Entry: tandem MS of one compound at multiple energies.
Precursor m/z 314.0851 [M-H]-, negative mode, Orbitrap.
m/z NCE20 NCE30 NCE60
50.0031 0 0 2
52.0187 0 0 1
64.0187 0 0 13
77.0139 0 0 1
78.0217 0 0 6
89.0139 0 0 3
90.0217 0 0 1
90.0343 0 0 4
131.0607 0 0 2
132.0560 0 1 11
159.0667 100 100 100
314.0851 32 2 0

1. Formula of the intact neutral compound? C15H11F2N5O
2. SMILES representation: O=C(Nc1ccc(F)c(F)c1)c1ccc2nnc(C3CC3)n2n1
3. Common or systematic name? 3-cyclopropyl-N-(3,4-difluorophenyl)-[1,2,4]triazolo[4,3-b]pyridazine-6-carboxamide
